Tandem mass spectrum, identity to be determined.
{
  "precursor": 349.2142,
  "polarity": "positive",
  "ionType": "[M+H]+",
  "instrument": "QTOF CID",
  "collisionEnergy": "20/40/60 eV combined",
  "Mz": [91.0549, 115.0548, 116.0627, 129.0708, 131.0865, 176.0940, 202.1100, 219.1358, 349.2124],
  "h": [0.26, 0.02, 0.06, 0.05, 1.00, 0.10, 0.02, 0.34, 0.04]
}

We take [M+H]+, so the intact neutral weighs 349.2142 - 1.0073 = 348.2069 Da.
31 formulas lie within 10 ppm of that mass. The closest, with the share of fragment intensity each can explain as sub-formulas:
C17H25FN6O -1.3 ppm, 100%
C20H24N6 +1.9 ppm, 100%
C17H28N6S -7.7 ppm, 100%
Fragment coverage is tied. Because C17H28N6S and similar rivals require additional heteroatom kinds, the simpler C20H24N6 is chosen (+1.9 ppm; RDBE 12).
Working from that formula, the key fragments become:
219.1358 C10H15N6+, loss of C10H10
176.0940 C8H10N5+, loss of C12H15N
131.0865 C10H11+, loss of C10H14N6
129.0708 C10H9+, loss of C10H16N6
116.0627 C9H8+, loss of C11H17N6
91.0549 C7H7+, loss of C13H18N6; benzyl/tropylium
Substructure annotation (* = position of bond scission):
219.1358 *N1CCN(c2ncnc3c2cnn3C)CC1
131.0865 *C1CCCc2ccccc21
129.0708 *C1CCCc2ccccc21
116.0627 *CCCc1ccccc1*
Solution: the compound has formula C20H24N6 and SMILES Cn1ncc2c(N3CCN(C4CCCc5ccccc54)CC3)ncnc21.
